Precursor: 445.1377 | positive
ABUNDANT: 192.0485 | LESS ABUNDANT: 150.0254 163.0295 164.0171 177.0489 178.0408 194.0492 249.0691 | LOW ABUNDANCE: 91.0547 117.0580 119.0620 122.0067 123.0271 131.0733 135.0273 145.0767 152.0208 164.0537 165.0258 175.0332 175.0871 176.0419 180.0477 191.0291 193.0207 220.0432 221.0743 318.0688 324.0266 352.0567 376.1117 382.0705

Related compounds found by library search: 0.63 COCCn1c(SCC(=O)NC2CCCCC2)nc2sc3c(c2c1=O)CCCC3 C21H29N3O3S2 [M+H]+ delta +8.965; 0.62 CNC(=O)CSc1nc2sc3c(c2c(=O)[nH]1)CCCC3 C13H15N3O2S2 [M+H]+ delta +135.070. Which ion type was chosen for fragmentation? [M+H]+. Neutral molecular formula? C21H24N4O3S2. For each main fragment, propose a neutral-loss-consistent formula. 249.0691 C12H13N2O2S+, 221.0743 C11H13N2OS+, 194.0492 C9H10N2OS+, 192.0485 C10H10NOS+, 177.0489 C9H9N2S+, 164.0171 C8H6NOS+, 150.0254 C7H6N2S+, 122.0067 C6H4NS+. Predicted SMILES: COCCn1c(SCC(=O)Nc2sc3c(c2C(N)=O)CCCC3)nc2ccccc21. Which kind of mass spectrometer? Bruker timsTOF Pro 2. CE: 60 eV. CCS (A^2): 210.6.
